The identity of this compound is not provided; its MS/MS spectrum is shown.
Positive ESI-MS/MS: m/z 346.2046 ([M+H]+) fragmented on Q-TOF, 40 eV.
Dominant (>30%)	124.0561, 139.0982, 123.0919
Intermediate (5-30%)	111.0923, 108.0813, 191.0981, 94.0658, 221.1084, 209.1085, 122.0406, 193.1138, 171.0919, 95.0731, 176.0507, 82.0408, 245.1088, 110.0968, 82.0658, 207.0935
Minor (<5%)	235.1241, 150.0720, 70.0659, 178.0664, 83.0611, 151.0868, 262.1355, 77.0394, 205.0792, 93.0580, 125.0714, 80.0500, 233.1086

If [M+H]+ is correct, the neutral compound is 346.2046 - 1.0073 = 345.1973 Da.
Elemental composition C18H24FN5O (+2.4 ppm, RDBE 9), picked from 26 formulas within 10 ppm.
Given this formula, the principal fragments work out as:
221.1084 C12H14FN2O+, loss of C6H11N3
209.1085 C11H14FN2O+, loss of C7H11N3
191.0981 C11H12FN2+, loss of C7H13N3O
139.0982 C6H11N4+, loss of C12H14FNO
124.0561 C7H7FN+, loss of C11H18N4O
123.0919 C7H11N2+, loss of C11H14FN3O
111.0923 C6H11N2+, loss of C12H14FN3O
Substructures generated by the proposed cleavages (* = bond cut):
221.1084 *CN(C)C1CCN(c2ccccc2F)C1=O
209.1085 *N(C)C1CCN(c2ccccc2F)C1=O
124.0561 *CN(*)c1ccccc1F
Identity: 3-{[(1-tert-butyl-1H-1,2,3-triazol-4-yl)methyl](methyl)amino}-1-(2-fluorophenyl)pyrrolidin-2-one, C18H24FN5O, structure CN(Cc1cn(C(C)(C)C)nn1)C1CCN(c2ccccc2F)C1=O.
